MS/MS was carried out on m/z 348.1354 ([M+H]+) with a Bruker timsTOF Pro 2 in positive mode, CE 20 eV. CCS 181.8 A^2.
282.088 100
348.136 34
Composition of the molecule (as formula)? C20H17N3O3
Which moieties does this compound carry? amide; imide; benzene ring; pyridine
What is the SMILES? O=C(CN1C(=O)C2C3C=CC(C3)C2C1=O)Nc1ccc2ccccc2n1
